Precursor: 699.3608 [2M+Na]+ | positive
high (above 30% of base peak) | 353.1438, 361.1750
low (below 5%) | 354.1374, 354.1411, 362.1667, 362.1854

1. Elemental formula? C18H22N6O
2. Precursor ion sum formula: C36H44N12NaO2+
3. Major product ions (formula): 361.1750 C18H22N6NaO+
4. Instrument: Bruker timsTOF Pro 2
5. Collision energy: 20 eV
6. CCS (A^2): 264.7
